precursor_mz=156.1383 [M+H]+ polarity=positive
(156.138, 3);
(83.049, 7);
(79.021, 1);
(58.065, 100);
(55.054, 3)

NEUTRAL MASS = 155.1310
FORMULA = C9H17NO
PRECURSOR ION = C9H18NO+
FRAGMENTS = 83.049 C5H7O+; 58.065 C3H8N+
CLASS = Piperidinones
GROUPS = ketone; secondary amine
SMILES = CC1(C)CC(=O)CC(C)(C)N1
NAME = Triacetonamine
INSTRUMENT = Orbitrap ID-X
COLLISION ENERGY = NCE 30%
